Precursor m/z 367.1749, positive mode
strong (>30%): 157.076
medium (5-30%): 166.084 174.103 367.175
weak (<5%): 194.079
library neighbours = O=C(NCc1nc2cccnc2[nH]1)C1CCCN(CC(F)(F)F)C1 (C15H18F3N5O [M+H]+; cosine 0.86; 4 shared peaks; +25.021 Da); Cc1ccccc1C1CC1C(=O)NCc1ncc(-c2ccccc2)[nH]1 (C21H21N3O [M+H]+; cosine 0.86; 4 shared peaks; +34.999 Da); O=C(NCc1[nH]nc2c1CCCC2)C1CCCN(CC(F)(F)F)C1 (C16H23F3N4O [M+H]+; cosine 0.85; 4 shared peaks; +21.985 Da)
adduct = [M+H]+
candidate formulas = C18H21F3N4O (+2.4 ppm), C20H30O2S2 (-3.0 ppm), C20H27FO3S (+3.1 ppm), C18H29F3S2 (+3.7 ppm); 34 CHNOPSFCl formulas within 5 ppm
formula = C18H21F3N4O
fragments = 194.079 C8H11F3NO+; 174.103 C10H12N3+; 166.084 C7H11F3N+; 157.076 C10H9N2+
smiles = O=C(NCc1ccccc1-n1cccn1)C1CCCN(CC(F)(F)F)C1
instrument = Orbitrap ID-X
collision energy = NCE 30
